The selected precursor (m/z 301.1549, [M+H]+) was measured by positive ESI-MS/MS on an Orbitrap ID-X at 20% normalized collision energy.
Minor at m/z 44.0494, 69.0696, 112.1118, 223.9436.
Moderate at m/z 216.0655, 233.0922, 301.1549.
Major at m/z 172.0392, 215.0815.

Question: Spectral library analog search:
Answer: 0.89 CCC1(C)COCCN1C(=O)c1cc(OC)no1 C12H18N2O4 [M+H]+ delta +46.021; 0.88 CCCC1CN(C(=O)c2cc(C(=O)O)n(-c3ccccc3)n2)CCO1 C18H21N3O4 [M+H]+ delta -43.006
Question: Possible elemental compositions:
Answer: C9H22ClFN6O2 (-0.2 ppm), C17H20N2O3 (+0.8 ppm), C12H23F3N2OS (-2.3 ppm), C9H24N4O5S (+2.9 ppm), C15H25O4P (-4.7 ppm); 16 CHNOPSFCl formulas within 5 ppm
Question: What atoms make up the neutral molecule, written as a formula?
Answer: C17H20N2O3
Question: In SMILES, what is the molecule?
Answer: N1(C(=O)c2ccc(-c3cnco3)cc2)CCOCC1(C)CC
